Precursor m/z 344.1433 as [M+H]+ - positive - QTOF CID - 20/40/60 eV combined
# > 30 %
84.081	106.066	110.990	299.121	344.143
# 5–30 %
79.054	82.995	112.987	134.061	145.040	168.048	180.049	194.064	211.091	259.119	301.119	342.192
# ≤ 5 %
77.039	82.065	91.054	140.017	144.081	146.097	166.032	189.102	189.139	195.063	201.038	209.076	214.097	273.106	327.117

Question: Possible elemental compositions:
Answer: C13H24F3N3S2 (-1.0 ppm), C18H21N3O2S (+1.7 ppm), C23H18FNO (-3.6 ppm), C13H21F4N3OS (+5.5 ppm), C10H17F4N7O2 (-5.7 ppm); 59 CHNOPSFCl formulas within 10 ppm
Question: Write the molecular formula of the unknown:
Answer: C18H21N3O2S
Question: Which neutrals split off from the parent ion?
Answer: CH3NO (formamide (or NH3 + CO)) to 299.121
Question: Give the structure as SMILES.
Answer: NC(=O)C(c1ccccc1)N1CCCN(C(=O)c2ccsc2)CC1
Question: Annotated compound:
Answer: 2-phenyl-2-[4-(thiophene-3-carbonyl)-1,4-diazepan-1-yl]acetamide
